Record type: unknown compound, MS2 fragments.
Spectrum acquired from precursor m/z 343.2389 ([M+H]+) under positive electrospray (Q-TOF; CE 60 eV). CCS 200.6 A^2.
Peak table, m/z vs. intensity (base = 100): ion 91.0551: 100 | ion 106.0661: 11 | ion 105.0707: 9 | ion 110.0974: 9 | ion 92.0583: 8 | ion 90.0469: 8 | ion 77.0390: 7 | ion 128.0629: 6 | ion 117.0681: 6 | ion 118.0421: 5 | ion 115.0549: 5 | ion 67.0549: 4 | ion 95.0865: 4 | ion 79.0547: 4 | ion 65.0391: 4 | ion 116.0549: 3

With [M+H]+ as the ion type, we get M = 343.2389 - 1.0073 = 342.2316.
21 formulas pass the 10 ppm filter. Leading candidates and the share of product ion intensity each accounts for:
C18H31FN2O3 -0.7 ppm, 87%
C21H30N2O2 +2.6 ppm, 95%
C14H27FN8O +7.1 ppm, 89%
C18H34N2O2S -7.2 ppm, 87%
Record: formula C21H30N2O2; mass accuracy +2.6 ppm; RDBE 8; chosen by fragment support.
Interpreting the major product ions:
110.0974 C7H12N+, loss of C14H19NO2
106.0661 C7H8N+, loss of C14H23NO2
91.0551 C7H7+, loss of C14H24N2O2; benzyl/tropylium
90.0469 C7H6+, loss of C14H25N2O2
77.0390 C6H5+, loss of C15H26N2O2; phenyl
Assign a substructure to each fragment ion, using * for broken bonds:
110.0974 *NC(C1CC1)C1CC1
91.0551 *Cc1ccc(*)cc1
90.0469 *Cc1ccc(*)cc1
77.0390 *c1ccc(*)cc1
Identification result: N-(dicyclopropylmethyl)-4-[(2,6-dimethylmorpholin-4-yl)methyl]benzamide (C21H30N2O2) with SMILES CC1CN(Cc2ccc(C(=O)NC(C3CC3)C3CC3)cc2)CC(C)O1.
